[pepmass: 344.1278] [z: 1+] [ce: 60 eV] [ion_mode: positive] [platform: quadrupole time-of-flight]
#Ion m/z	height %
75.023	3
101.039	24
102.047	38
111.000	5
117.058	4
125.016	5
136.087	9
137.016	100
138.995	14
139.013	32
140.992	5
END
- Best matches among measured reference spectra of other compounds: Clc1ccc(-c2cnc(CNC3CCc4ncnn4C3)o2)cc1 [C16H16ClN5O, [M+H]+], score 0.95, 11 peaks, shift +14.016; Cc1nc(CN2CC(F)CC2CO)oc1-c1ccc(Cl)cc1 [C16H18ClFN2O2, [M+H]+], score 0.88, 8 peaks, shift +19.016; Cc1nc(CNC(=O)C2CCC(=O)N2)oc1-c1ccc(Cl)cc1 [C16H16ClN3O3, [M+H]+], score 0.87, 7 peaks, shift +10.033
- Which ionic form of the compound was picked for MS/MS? [M+H]+
- State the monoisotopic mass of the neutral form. 343.1200
- Determine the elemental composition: C17H18ClN5O
- What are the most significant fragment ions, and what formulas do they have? 136.087 C7H10N3+; 125.016 C7H6Cl+; 117.058 C8H7N+; 111.000 C6H4Cl+; 75.023 C6H3+
- Predicted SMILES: Cc1nc2n(n1)CC(NCc1ncc(-c3ccc(Cl)cc3)o1)CC2
